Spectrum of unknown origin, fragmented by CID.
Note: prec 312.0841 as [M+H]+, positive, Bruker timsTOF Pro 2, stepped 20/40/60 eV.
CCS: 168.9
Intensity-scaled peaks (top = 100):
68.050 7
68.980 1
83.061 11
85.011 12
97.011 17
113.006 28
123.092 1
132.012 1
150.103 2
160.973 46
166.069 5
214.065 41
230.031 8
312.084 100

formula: C13H17N3O2S2
groups: sulfonamide, pyrrolidine, thiophene, pyrazole
smiles: Cc1csc(S(=O)(=O)N2CCC(n3cc(C)cn3)C2)c1
